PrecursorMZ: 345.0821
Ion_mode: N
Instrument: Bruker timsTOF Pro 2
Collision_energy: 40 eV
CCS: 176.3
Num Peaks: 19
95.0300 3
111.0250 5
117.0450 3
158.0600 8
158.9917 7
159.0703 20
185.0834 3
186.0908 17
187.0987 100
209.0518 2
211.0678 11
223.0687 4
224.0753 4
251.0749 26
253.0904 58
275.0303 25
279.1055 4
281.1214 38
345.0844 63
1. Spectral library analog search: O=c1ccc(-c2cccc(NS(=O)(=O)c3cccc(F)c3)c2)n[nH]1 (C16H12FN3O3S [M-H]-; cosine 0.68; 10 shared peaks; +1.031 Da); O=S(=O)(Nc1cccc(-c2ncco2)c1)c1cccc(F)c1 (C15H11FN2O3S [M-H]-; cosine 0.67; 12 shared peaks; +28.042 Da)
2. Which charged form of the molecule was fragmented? [M-H]-
3. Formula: C16H15FN4O2S
4. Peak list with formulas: 187.0987 C10H11N4-, 185.0834 C10H9N4-, 158.9917 C6H4FO2S-
5. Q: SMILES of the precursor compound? CCn1cnnc1-c1cccc(NS(=O)(=O)c2cccc(F)c2)c1
